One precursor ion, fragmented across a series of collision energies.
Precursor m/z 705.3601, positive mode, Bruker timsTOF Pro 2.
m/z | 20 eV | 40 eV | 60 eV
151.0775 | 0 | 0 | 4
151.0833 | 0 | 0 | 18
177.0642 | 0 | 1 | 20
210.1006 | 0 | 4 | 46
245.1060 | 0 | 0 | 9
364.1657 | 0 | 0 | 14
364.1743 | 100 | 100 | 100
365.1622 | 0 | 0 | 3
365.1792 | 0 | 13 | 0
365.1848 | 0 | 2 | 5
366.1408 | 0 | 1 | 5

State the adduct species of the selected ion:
[2M+Na]+
Major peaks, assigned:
364.1743 C18H23N5NaO2+; 210.1006 C11H13N3Na+; 177.0642 C7H10N2NaO2+
Top-ranked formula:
C18H23N5O2
Structure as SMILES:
CC(NC(=O)NC1C(=O)NCCC1C)c1ccccc1-n1cccn1
